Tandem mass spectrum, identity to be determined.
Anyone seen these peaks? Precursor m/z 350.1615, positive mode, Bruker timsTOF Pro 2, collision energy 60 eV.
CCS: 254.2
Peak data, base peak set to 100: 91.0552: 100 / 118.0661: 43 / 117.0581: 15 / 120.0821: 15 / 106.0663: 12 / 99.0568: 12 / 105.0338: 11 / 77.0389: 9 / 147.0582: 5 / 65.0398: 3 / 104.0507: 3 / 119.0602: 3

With [M+H]+ as the ion type, we get M = 350.1615 - 1.0073 = 349.1542.
Note: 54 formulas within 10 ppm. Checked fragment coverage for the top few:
C19H19N5O2 +1.0 ppm, 99%
C16H20FN5O3 -2.3 ppm, 100%
C17H24N3O3P -3.7 ppm, 100%
C14H19F4N5O +4.7 ppm, 100%
Tied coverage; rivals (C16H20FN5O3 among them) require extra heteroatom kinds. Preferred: C19H19N5O2, +1.0 ppm, RDBE 13.
Identify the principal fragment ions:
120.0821 C8H10N+, loss of C11H10N4O2
118.0661 C8H8N+, loss of C11H12N4O2
117.0581 C8H7N+, loss of C11H13N4O2
106.0663 C7H8N+, loss of C12H12N4O2
99.0568 C4H7N2O+, loss of C15H13N3O
91.0552 C7H7+, loss of C12H13N5O2; benzyl/tropylium
77.0389 C6H5+, loss of C13H15N5O2; phenyl
Substructures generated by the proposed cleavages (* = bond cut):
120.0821 *CNc1ccccc1C*
118.0661 *CNc1ccccc1C*
117.0581 *CNc1ccccc1C*
99.0568 *CN1CCNC1=O
The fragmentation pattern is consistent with O=C1NCCN1Cc1ccccc1NCc1nnc(-c2ccccc2)o1, formula C19H19N5O2.
